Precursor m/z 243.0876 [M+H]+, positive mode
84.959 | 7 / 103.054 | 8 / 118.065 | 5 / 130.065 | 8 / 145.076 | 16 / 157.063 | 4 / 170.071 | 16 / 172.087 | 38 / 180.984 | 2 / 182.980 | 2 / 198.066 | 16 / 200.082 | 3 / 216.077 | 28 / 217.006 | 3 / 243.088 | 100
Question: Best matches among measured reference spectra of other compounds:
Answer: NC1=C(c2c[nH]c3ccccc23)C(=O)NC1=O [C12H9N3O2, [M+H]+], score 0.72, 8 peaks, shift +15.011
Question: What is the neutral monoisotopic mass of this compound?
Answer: 242.0804
Question: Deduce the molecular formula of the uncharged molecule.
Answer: C12H10N4O2
Question: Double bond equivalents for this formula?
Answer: 10
Question: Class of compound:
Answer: Pteridines and derivatives
Question: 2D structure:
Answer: Cc1cc2nc3c(=O)[nH]c(=O)nc-3[nH]c2cc1C
Question: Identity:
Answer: isolumichrome
Question: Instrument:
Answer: Orbitrap ID-X
Question: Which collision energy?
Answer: NCE 20/45/60 merged
